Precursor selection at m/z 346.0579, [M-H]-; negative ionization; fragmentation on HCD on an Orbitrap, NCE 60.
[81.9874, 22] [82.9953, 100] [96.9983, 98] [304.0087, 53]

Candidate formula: C17H17NO3S2
Give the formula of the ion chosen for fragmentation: C17H16NO3S2-
Present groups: aniline nitrogen; sulfonamide; benzene ring; furan; thiophene
Identify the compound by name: N-(8-methyl-6,7,8,9-tetrahydrodibenzofuran-2-yl)thiophene-2-sulfonamide
Structure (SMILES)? CC1CCc2oc3ccc(NS(=O)(=O)c4cccs4)cc3c2C1
